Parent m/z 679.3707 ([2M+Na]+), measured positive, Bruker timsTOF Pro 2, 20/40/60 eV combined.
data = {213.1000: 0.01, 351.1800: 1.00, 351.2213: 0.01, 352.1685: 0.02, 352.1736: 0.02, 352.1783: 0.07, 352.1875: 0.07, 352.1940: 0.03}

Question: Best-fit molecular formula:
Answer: C18H24N4O2
Question: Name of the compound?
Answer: 3-{[(4R)-2-(1H-imidazol-2-yl)-4-methoxypyrrolidin-1-yl]methyl}-N,N-dimethylbenzamide
Question: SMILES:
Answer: COC1CC(c2ncc[nH]2)N(Cc2cccc(C(=O)N(C)C)c2)C1
